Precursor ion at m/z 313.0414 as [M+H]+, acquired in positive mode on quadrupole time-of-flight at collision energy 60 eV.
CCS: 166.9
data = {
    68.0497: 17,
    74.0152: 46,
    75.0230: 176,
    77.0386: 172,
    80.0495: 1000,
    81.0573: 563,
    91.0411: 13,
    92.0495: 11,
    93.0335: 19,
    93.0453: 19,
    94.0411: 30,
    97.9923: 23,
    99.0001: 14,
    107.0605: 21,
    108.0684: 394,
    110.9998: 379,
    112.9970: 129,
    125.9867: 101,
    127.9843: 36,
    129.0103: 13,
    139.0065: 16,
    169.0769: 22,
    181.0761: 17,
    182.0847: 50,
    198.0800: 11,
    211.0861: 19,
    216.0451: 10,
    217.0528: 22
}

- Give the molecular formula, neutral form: C13H13ClN2O3S
- Propose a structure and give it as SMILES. COc1ccc(Cl)cc1S(=O)(=O)Nc1cc(C)ccn1
